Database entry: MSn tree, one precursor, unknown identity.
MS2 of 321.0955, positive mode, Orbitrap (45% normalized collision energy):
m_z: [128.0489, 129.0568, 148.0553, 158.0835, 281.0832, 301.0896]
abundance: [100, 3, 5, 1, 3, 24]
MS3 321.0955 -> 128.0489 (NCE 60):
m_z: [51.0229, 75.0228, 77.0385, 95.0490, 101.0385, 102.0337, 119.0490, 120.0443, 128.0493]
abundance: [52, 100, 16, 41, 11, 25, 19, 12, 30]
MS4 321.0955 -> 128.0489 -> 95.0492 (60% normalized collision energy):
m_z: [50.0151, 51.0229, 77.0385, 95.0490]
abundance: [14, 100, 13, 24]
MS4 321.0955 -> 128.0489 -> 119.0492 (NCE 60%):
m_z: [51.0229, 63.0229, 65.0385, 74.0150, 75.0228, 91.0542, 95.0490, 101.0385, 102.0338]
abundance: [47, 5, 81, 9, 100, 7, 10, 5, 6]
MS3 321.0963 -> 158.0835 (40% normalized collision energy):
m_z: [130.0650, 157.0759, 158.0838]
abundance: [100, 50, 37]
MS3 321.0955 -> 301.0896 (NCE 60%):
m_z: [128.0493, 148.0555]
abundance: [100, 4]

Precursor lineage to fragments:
C15H12F3N4O+ -(C6H6F3N3O)-> C9H6N+
C15H12F3N4O+ -(FH)-> C15H11F2N4O+
Question: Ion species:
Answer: [M+H]+
Question: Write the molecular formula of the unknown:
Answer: C15H11F3N4O
Question: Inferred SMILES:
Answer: Cn1cc(NC(=O)c2ccc3ncccc3c2)c(C(F)(F)F)n1
